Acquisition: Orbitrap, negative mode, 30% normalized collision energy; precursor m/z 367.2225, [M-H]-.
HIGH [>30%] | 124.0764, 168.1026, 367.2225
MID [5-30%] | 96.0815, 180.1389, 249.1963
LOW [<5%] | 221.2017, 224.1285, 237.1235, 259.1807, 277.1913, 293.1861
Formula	C19H32N2O5
Class	Amino acids, peptides, and analogues
Groups	carboxylic acid; ester; amide; secondary amine; pyrrolidine
Smiles	C1CCC2CC(C(=O)O)N(C(=O)C(C)NC(CCC)C(=O)OCC)C2C1
Name	Perindopril
